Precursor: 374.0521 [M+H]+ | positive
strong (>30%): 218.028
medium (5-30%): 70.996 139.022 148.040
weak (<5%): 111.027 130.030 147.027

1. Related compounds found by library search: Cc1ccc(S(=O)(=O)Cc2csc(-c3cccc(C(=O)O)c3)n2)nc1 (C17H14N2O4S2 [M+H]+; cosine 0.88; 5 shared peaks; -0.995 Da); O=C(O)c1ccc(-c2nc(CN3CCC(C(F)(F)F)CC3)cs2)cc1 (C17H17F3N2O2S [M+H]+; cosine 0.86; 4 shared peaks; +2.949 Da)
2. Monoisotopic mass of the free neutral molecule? 373.0442
3. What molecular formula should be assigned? C18H15NO4S2
4. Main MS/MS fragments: 218.028 C11H8NO2S+; 139.022 C7H7OS+
5. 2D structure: Cc1ccc(S(=O)(=O)Cc2csc(-c3cccc(C(=O)O)c3)n2)cc1
6. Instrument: Bruker timsTOF Pro 2
7. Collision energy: 40 eV
8. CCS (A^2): 188.6
